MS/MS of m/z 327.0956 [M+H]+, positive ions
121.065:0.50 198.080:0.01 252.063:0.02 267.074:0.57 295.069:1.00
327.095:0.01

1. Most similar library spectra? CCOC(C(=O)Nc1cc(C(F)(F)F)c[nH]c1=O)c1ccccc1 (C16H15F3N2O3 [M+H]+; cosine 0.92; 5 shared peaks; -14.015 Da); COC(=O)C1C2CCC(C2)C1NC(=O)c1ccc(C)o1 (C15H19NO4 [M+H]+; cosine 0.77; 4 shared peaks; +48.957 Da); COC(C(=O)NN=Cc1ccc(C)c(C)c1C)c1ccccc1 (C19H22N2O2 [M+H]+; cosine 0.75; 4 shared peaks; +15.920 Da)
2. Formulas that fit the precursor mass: C9H19Cl2F3N4O (-1.5 ppm), C15H13F3N2O3 (+1.5 ppm), C11H15N6O4P (-2.8 ppm), C12H17ClF6O (+3.4 ppm); 80 CHNOPSFCl formulas within 10 ppm
3. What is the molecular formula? C15H13F3N2O3
4. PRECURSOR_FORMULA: C15H14F3N2O3+
5. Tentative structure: N(C(=O)C(OC)c1ccccc1)c1cc(C(F)(F)F)c[nH]c1=O
6. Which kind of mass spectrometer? Bruker timsTOF Pro 2
7. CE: 20 eV
8. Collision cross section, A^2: 172.2
